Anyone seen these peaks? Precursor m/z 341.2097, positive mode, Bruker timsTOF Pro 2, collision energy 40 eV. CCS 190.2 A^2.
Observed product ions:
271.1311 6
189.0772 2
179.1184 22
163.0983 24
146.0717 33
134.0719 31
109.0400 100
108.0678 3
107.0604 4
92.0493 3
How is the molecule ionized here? [M+H]+. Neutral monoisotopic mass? 340.2012. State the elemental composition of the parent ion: C18H25N6O+. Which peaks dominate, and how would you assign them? 146.0717 C8H8N3+, 134.0719 C7H8N3+, 109.0400 C5H5N2O+. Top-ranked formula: C18H24N6O. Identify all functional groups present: amide; pyridine; pyrazole. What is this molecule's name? 5-methyl-N-({6-methyl-[1,2,4]triazolo[4,3-a]pyridin-3-yl}methyl)-1-(pentan-3-yl)-1H-pyrazole-4-carboxamide. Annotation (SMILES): CCC(CC)n1ncc(C(=O)NCc2nnc3ccc(C)cn23)c1C.
